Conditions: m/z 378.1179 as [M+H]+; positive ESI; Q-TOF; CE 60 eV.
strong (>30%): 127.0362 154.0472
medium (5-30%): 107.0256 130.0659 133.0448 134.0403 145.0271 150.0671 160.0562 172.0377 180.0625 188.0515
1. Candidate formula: C17H14F3N5O2
2. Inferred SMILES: Cc1noc2ncnc(NC3CCN(c4ccccc4C(F)(F)F)C3=O)c12
